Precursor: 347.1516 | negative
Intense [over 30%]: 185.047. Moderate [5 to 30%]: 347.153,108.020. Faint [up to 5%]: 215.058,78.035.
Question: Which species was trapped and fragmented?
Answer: [M-H]-
Question: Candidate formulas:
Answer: C20H20N4O2 (+0.7 ppm), C17H21FN4O3 (-2.6 ppm), C9H23ClF2N8O2 (-3.4 ppm), C12H21FN6O5 (+9.0 ppm), C15H18F2N8 (-9.7 ppm); 62 CHNOPSFCl formulas within 10 ppm
Question: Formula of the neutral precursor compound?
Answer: C20H20N4O2
Question: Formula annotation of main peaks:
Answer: 215.058 C10H7N4O2-; 185.047 C9H5N4O-; 108.020 C4H2N3O-; 78.035 C5H4N-
Question: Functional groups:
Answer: amide; methoxy; benzene ring; pyridine; pyrazole
Question: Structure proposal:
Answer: COc1ncccc1C(=O)Nc1ccnn1C1CCCc2ccccc21
Question: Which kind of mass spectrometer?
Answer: Bruker timsTOF Pro 2
Question: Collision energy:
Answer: 40 eV
Question: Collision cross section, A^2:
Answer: 186.9
